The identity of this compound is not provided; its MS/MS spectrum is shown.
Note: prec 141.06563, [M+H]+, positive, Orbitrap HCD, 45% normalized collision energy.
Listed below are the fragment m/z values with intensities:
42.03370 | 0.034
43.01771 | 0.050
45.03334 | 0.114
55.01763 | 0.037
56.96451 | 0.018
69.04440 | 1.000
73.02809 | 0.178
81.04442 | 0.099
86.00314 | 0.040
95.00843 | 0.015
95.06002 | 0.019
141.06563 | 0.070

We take [M+H]+, so the intact neutral weighs 141.06563 - 1.0073 = 140.0584 Da.
Nothing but C6H8N2O2 fits inside 5 ppm (-1.6 ppm off, RDBE 4).
Annotated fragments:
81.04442 C4H5N2+, loss of acetic acid (C2H4O2)
73.02809 C3H5O2+, loss of C3H4N2
69.04440 C3H5N2+, loss of C3H4O2
45.03334 C2H5O+, loss of C4H4N2O
43.01771 C2H3O+, loss of C4H6N2O
Cleaved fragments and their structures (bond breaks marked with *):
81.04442 *Cn1ccnc1
73.02809 *CCC(=O)O
69.04440 *n1ccnc1
This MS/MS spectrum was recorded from O=C(O)CCn1ccnc1, which has the formula C6H8N2O2.
Isomers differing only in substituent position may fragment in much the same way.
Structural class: Azoles
